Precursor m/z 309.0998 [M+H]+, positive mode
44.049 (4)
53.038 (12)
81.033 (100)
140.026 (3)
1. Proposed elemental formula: C15H17ClN2O3
2. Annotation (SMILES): COCCN(Cc1ccoc1)C(=O)Nc1ccccc1Cl
3. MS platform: Orbitrap ID-X
4. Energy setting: 60% (normalized)
